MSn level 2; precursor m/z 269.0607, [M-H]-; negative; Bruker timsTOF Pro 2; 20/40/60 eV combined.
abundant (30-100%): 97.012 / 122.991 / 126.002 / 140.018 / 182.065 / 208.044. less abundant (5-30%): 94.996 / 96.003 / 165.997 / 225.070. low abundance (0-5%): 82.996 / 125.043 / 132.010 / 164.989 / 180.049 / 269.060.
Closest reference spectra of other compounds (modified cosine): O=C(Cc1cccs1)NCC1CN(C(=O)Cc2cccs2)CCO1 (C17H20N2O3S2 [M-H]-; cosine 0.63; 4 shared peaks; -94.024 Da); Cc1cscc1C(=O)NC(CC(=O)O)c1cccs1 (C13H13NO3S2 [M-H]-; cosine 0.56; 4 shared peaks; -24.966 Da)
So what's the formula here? C11H14N2O4S
Note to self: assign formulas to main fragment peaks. 208.044 C10H10NO2S-, 182.065 C9H12NOS-, 97.012 C5H5S-
Functional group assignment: carboxylic acid; amide; thiophene
Inferred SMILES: CCCN(CC(=O)O)C(=O)c1ccc(C(N)=O)s1
Which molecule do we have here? 2-[1-(5-carbamoylthiophen-2-yl)-N-propylformamido]acetic acid
